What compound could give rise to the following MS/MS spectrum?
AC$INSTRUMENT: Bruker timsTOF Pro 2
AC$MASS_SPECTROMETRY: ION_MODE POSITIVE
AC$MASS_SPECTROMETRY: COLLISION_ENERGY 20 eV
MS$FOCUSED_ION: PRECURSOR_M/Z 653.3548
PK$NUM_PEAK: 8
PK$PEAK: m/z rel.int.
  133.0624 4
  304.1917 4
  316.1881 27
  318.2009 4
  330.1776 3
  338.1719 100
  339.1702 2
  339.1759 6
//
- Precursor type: [2M+Na]+
- Neutral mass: 315.1834
- What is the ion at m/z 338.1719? C19H25NNaO3+
- Anyone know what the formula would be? C19H25NO3
- Structural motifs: carboxylic acid, amide, benzene ring, piperidine
- Structure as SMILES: Cc1cccc(CC(=O)N2CCC(C(=O)O)C3CCCCC32)c1
